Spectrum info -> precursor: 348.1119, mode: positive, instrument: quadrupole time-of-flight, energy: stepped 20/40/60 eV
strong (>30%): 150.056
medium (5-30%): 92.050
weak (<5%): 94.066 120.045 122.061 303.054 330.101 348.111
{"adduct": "[M+H]+", "formula": "C17H18ClN3O3", "fragments": "150.056 C8H8NO2+, 120.045 C7H6NO+, 92.050 C6H6N+", "smiles": "Cc1ccc(C(=O)Nc2ccc(Cl)c(C(=O)N(C)C)c2)c(=O)n1C"}
